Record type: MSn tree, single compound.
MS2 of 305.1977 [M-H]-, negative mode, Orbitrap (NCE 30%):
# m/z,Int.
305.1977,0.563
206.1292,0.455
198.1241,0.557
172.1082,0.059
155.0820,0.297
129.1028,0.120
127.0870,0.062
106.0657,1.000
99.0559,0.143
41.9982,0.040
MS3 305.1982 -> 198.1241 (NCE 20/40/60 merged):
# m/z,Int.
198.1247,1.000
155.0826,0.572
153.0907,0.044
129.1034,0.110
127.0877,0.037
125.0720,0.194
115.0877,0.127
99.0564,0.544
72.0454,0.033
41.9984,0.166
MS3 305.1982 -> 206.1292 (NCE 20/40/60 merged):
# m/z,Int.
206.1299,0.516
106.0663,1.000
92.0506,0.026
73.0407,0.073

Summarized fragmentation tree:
C16H25N4O2- -(C7H9N)-> C9H16N3O2-
C16H25N4O2- -(C5H9NO)-> C11H16N3O-
formula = C16H26N4O2
smiles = CN(CCNC(=O)CNC(=O)C(N)C(C)C)c1ccccc1
